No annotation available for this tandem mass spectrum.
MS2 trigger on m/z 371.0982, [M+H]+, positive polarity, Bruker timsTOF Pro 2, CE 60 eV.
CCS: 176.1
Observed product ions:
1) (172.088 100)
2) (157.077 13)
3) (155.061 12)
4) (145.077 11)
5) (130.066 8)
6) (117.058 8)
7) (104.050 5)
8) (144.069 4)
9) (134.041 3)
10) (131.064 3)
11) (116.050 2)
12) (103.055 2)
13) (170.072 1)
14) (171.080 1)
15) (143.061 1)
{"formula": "C18H15FN4O2S", "groups": "nitrile, sulfonamide, benzene ring, imidazole, aryl fluoride", "smiles": "n1(-c2ccccc2CNS(=O)(=O)Cc2cc(C#N)ccc2F)ccnc1", "name": "1-(5-cyano-2-fluorophenyl)-N-{[2-(1H-imidazol-1-yl)phenyl]methyl}methanesulfonamide"}
